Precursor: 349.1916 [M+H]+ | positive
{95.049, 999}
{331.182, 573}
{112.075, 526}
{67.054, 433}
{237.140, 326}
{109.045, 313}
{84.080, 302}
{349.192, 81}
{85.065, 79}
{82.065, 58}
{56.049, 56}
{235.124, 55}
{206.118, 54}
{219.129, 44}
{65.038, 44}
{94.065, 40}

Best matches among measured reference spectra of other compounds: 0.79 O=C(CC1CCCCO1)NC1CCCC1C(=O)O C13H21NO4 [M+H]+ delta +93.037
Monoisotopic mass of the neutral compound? 348.1849
Possible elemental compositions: C17H27F3N2S (-1.1 ppm), C13H26FN6O2P (+1.2 ppm), C19H25FN2O3 (-1.7 ppm), C21H29ClO2 (-3.7 ppm); 22 CHNOPSFCl formulas within 5 ppm
Q: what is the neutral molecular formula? C19H25FN2O3
For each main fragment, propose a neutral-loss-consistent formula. 331.182 C19H24FN2O2+, 237.140 C13H18FN2O+, 112.075 C6H10NO+, 95.049 C6H7O+, 67.054 C5H7+
Report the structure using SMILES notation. O=C(NCc1ccc(F)cc1)C1CCN(C(=O)C2(O)CCCC2)CC1
Instrument: Orbitrap ID-X
Which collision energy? stepped or merged NCE 20/30/60
